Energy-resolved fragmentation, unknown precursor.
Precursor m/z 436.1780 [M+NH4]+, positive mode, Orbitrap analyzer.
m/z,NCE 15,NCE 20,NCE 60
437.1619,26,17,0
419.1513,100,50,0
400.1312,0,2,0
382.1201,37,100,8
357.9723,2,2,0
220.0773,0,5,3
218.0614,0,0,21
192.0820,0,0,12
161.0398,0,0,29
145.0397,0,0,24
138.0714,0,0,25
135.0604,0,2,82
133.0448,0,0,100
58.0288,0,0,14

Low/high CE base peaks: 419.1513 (C23H20FN4O3+) / 133.0448 (C9H6F+).
Q: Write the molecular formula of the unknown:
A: C23H19FN4O3
Q: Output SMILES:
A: C#CCNC(=O)c1cccc(-c2noc(C3CC(=O)N(C)C3c3ccc(F)cc3)n2)c1
